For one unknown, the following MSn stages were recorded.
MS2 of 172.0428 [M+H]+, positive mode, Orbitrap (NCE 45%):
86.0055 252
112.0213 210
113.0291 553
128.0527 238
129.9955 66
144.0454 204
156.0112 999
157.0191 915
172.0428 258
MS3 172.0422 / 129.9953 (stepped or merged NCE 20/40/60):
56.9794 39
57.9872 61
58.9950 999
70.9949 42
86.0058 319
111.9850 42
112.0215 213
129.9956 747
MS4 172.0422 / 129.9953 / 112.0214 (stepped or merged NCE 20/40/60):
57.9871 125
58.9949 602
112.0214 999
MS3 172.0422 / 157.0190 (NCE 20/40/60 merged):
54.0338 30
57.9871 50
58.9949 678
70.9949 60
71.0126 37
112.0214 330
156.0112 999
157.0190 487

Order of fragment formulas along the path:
C7H10NO2S+, minus C3H6 gives C4H4NO2S+
C7H10NO2S+, minus CH3 gives C6H7NO2S+
Question: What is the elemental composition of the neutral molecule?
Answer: C7H9NO2S
Question: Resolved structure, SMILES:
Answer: CC(C)c1ncc(C(=O)O)s1
